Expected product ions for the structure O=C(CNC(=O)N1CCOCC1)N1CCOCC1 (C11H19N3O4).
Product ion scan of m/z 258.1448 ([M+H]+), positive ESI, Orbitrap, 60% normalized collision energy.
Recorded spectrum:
114.0547 999 C5H8NO2+
70.0284 686 C3H4NO+
88.0754 661 C4H10NO+
56.0128 216 C2H2NO+
70.0648 140 C4H8N+
42.0337 136 C2H4N+
100.0754 106 C5H10NO+
171.0765 88 C7H11N2O3+
86.0597 34 C4H8NO+
44.0493 30 C2H6N+
45.0333 30 C2H5O+
128.0341 26 C5H6NO3+
60.0441 26 C2H6NO+
198.0663 26
67.0539 21
